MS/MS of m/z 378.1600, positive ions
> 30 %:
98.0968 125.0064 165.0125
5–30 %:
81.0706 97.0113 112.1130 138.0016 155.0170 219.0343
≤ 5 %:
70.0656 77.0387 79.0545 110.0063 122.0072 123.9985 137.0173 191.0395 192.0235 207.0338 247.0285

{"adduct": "[M+H]+", "formula": "C17H23N5O3S", "smiles": "COCc1ccsc1C(=O)Nc1ncn(CC(=O)N2CCCCCC2)n1", "instrument": "Bruker timsTOF Pro 2", "collision_energy": "60 eV", "ccs": "194.4"}
